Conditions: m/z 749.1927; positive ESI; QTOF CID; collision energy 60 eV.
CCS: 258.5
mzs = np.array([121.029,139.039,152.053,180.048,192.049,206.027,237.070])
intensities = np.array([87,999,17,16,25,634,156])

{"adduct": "[2M+H]+", "formula": "C18H18N2O5S", "precursor_ion": "C36H37N4O10S2+", "fragments": "206.027 C10H8NO2S+, 139.039 C7H7O3+, 121.029 C7H5O2+", "smiles": "Cc1oc(CN(C)C(=O)c2ccc3c(c2)NC(=O)C(C)S3)cc1C(=O)O"}
